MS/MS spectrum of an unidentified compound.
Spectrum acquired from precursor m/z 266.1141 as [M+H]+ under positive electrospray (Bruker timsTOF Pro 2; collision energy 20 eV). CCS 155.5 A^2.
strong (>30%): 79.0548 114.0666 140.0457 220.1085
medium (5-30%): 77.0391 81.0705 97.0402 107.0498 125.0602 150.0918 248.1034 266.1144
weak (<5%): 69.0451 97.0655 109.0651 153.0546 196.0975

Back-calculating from [M+H]+, 266.1141 - 1.0073 yields a neutral mass of 265.1068 Da.
17 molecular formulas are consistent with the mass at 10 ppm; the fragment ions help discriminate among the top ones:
C12H15N3O4 +2.1 ppm, 99%
C10H17F2N3OS +3.0 ppm, 65%
C7H16ClN7O2 +5.4 ppm, 81%
C10H12FN7O -7.2 ppm, 58%
Consensus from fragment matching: C12H15N3O4 (+2.1 ppm error, RDBE 7).
Consistent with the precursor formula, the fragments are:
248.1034 C12H14N3O3+, loss of water (H2O)
220.1085 C11H14N3O2+, loss of formic acid (or H2O + CO) (CH2O2)
150.0918 C9H12NO+, loss of C3H4N2O3
140.0457 C5H6N3O2+, loss of C7H10O2
114.0666 C4H8N3O+, loss of C8H8O3
97.0402 C4H5N2O+, loss of C8H11NO3
79.0548 C6H7+, loss of C6H9N3O4
Portions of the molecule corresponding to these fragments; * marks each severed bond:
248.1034 *C(=O)C1(C(=O)NC(C)c2ncon2)CC=CCC1
220.1085 *C1(C(=O)NC(C)c2ncon2)CC=CCC1
150.0918 *C(C)NC(=O)C1(*)CC=CCC1
140.0457 *C(=O)NC(C)c1ncon1
ID: CC(NC(=O)C1(C(=O)O)CC=CCC1)c1ncon1  FORMULA: C12H15N3O4
